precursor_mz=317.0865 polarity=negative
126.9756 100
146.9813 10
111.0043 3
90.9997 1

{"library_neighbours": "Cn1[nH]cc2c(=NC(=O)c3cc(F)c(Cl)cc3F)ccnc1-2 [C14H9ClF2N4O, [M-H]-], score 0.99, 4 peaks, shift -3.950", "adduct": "[M-H]-", "formula": "C14H17ClF2N2O2", "fragments": "146.9813 C6H2ClF2-, 126.9756 C6HClF-", "smiles": "O=C(NCC)C(C)(C)CNC(=O)c1cc(F)c(Cl)cc1F", "instrument": "Bruker timsTOF Pro 2", "collision_energy": "60 eV", "ccs": "170.5"}
